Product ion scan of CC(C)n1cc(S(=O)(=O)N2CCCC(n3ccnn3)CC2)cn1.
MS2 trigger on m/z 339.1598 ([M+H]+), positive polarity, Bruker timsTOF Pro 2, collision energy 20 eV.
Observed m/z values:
Ion m/z        rel. int. %    Ion
173.038        6
202.065        2              C7H12N3O2S+
216.080        8              C8H14N3O2S+
270.128        100            C12H20N3O2S+
CCS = 180.9
